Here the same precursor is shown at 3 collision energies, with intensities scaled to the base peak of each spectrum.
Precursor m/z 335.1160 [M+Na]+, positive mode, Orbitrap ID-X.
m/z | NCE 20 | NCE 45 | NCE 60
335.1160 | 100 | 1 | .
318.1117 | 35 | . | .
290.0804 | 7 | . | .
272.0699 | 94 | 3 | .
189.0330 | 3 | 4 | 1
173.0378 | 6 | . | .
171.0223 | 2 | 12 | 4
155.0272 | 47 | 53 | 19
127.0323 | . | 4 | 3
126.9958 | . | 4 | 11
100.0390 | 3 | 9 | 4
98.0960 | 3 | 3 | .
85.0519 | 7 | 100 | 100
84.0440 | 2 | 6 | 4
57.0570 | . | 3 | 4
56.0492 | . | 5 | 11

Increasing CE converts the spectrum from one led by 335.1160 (C18H17FN2NaO2+) to one led by 85.0519 (C4H7NO+).
Q: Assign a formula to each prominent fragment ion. 318.1117 C18H16FN2NaO+; 85.0519 C4H7NO+; 56.0492 C3H6N+. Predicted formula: C18H17FN2O2. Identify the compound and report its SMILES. CC(=O)Nc1cccc(NC(=O)C2(c3ccc(F)cc3)CC2)c1.
